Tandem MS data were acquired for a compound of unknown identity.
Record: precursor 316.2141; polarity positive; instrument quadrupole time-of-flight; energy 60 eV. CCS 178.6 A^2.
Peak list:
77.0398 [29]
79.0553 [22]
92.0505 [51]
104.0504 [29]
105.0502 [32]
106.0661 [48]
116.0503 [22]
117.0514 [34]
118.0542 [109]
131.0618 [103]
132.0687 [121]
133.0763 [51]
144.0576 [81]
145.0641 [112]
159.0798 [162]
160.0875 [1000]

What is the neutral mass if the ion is [M+H]+? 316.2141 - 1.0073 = 315.2068 Da.
Entry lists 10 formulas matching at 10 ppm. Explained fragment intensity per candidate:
C14H26FN5O2 -0.7 ppm, 23%
C15H30N3O2P -2.3 ppm, 19%
C17H25N5O +2.9 ppm, 97%
C12H25F4N5 +7.0 ppm, 14%
Given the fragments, C17H25N5O is the most plausible formula (+2.9 ppm; RDBE 8).
Fragment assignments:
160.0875 C9H10N3+, loss of C8H16N2O
144.0576 C8H6N3+, loss of C9H20N2O
131.0618 C8H7N2+, loss of C9H19N3O
106.0661 C7H8N+, loss of C10H18N4O
92.0505 C6H6N+, loss of C11H20N4O
Proposed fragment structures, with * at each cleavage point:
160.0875 *Cc1cnc2c(c1)c(C)nn2C
144.0576 *c1cnc2c(c1)c(C)nn2C
The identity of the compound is O1CCN(C2CC2)CC1CNCc1cnc2c(c1)c(C)nn2C, formula C17H25N5O.
